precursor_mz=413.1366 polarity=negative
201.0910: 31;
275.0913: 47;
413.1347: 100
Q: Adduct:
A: [M+Cl]-
Q: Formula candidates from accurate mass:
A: C20H26O7 (-1.7 ppm), C21H27FO3S (+1.9 ppm), C11H28FN4O7P (-2.0 ppm); 45 CHNOPSFCl formulas within 5 ppm
Q: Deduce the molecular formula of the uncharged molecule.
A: C20H26O7
Q: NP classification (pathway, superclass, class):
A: Terpenoids > Sesquiterpenoids
Q: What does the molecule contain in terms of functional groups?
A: ester; lactone; aldehyde; alcohol
Q: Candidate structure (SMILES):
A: C=C1C(=O)OC2C=C(CO)CCC=C(C=O)C(O)C(OC(=O)C(C)CC)C12
Q: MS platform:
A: Orbitrap ID-X
Q: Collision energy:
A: NCE 20
